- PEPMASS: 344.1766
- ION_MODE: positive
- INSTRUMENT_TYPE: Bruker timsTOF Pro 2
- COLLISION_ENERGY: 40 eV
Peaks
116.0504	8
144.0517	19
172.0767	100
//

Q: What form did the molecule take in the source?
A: [M+H]+
Q: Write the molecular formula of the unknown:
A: C22H21N3O
Q: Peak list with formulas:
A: 172.0767 C11H10NO+; 116.0504 C8H6N+
Q: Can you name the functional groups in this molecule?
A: amide; nitrile; benzene ring; indole
Q: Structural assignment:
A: CCn1cc(C(=O)N(Cc2ccc(C#N)cc2)C2CC2)c2ccccc21
